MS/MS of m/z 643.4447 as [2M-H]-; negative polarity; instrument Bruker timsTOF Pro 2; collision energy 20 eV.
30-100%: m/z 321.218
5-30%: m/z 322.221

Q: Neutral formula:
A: C18H30N2O3
